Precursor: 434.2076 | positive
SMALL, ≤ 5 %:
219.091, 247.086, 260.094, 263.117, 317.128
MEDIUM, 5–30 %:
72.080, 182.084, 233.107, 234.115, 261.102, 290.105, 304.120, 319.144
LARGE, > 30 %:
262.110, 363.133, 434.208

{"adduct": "[M+H]+", "neutral_mass": "433.2002", "candidate_formulas": "C25H27N3O4 (+0.4 ppm), C23H29F2N3OS (+0.9 ppm), C14H30ClF2N7O4 (-2.9 ppm), C19H29F2N3O6 (-4.9 ppm); 66 CHNOPSFCl formulas within 5 ppm", "formula": "C25H27N3O4", "precursor_ion": "C25H28N3O4+", "class": "Alkaloids and derivatives / Camptothecins", "groups": "lactone; alcohol; secondary amine; benzene ring; pyridine", "name": "Belotecan", "smiles": "CCC1(O)C(=O)OCc2c1cc1n(c2=O)Cc2c-1nc1ccccc1c2CCNC(C)C", "instrument": "Orbitrap ID-X", "collision_energy": "NCE 20/30/60 merged"}
